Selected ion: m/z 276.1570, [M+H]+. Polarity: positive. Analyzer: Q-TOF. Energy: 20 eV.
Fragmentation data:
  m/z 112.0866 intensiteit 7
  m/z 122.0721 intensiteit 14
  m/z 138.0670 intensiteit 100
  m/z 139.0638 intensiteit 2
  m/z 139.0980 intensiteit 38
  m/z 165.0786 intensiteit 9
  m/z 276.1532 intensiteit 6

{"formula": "C12H17N7O", "smiles": "Cc1cc(NC(=O)NC2CCCn3ncnc32)n(C)n1"}
